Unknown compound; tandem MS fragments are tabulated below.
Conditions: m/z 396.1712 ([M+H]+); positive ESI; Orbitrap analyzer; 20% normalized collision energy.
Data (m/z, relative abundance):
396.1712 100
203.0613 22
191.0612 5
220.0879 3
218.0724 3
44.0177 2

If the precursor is [M+H]+, then M = 396.1712 - 1.0073 = 395.1639 Da.
Formula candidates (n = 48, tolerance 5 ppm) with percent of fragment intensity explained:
C25H21N3O2 +1.4 ppm, 94%
C22H22FN3O3 -1.5 ppm, 94%
C20H22ClN7 +3.5 ppm, 94%
Tied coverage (C22H22FN3O3 / C25H21N3O2). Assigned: C22H22FN3O3 | -1.5 ppm | RDBE 13
How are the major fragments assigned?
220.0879 C11H11FN3O+, loss of C11H12O2
203.0613 C11H8FN2O+, loss of C11H15NO2
191.0612 C10H8FN2O+, loss of C12H15NO2
Suggested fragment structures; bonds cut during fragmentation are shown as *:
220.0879 *N1CCc2nc3ccc(F)cn3c(=O)c2C1
203.0613 *CCc1nc2ccc(F)cn2c(=O)c1C*
Conclusion: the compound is CC(C)c1ccc(OCC(=O)N2CCc3nc4ccc(F)cn4c(=O)c3C2)cc1, formula C22H22FN3O3.
